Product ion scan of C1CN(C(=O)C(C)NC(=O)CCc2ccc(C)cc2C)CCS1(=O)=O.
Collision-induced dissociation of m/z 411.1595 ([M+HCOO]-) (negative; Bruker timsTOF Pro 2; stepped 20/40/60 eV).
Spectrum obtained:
m=87.0560 h=20 C3H7N2O-
m=90.9867 h=12 C2H3O2S-
m=113.0723 h=34 C5H9N2O-
m=176.1073 h=2 C11H14NO-
m=229.1332 h=2 C14H17N2O-
m=247.1460 h=100 C14H19N2O2-
m=273.1609 h=58 C16H21N2O2-
m=365.1545 h=63 C18H25N2O4S-
